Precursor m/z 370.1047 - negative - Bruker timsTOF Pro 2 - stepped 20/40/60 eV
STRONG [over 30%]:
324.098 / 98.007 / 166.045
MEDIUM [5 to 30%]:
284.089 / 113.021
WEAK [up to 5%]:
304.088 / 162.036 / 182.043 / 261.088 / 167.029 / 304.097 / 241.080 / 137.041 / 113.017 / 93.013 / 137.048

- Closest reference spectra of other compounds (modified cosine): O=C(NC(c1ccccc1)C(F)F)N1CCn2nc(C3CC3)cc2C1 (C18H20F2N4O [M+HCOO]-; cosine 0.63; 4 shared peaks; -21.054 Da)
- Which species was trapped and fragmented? [M+HCOO]-
- Possible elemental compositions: C17H15N3O4 (+0.7 ppm), C9H16F5N3O4 (+1.2 ppm), C15H17F2N3OS (+1.4 ppm), C11H17F2N3O6 (-6.3 ppm); 57 CHNOPSFCl formulas within 10 ppm
- Which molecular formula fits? C15H17F2N3OS
- Which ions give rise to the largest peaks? 324.098 C15H16F2N3OS-, 166.045 C7H8N3S-, 98.007 C4H4NS-
- Suggested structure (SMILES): Cc1csc(C(C)NC(=O)NC(C)c2ccc(F)cc2F)n1
